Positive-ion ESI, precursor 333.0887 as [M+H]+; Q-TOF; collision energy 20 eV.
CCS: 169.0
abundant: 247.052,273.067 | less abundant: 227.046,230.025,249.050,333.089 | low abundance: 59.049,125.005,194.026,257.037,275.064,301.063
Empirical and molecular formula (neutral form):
C14H15F3N2O2S
Q: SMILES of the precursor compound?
COC(C)C(=O)Nc1cc(C(F)(F)F)ccc1SCCC#N
